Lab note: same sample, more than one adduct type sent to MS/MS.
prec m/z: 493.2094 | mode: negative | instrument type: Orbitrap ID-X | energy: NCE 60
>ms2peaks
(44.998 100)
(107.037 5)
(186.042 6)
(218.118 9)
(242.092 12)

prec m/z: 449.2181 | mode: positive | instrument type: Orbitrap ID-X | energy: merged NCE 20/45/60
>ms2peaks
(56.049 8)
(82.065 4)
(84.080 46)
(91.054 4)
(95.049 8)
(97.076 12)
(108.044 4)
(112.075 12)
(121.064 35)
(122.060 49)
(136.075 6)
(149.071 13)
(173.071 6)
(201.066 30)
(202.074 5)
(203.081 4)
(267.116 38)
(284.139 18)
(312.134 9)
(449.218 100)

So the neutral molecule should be 448.2112 from 493.2094 as [M+HCOO]-, 448.2108 from 449.2181 as [M+H]+.
- Which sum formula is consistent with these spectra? C25H28N4O4
- Main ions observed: from the [M+H]+ precursor, 284.139 C16H18N3O2+; 201.066 C11H9N2O2+; 122.060 C7H8NO+; 121.064 C8H9O+; 84.080 C5H10N+
- Name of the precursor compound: 1-[1-(4-METHOXYPHENYL)-6-OXO-1,6-DIHYDROPYRIDAZIN-3-YL]-N-[(3-METHOXYPHENYL)METHYL]PIPERIDINE-3-CARBOXAMIDE
- Inferred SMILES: N1(c2ccc(=O)n(-c3ccc(OC)cc3)n2)CCCC(C(=O)NCc2cccc(OC)c2)C1
